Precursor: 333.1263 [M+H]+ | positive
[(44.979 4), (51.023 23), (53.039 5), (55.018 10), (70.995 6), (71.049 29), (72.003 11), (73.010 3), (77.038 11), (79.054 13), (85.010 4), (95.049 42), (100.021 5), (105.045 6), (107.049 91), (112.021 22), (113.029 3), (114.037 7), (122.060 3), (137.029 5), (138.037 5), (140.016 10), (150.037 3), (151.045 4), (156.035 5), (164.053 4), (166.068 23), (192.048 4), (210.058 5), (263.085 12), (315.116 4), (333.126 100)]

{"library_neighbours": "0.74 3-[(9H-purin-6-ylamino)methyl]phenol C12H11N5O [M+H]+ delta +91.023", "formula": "C17H20N2O3S", "diagnostic_ions": "77.038 = phenyl", "smiles": "Cc1nc(C2CCCOC2)sc1C(=O)NCc1cccc(O)c1", "instrument": "Orbitrap ID-X, MSn scans merged into one pseudo-MS2", "collision_energy": "NCE 20/40/45/60 merged"}
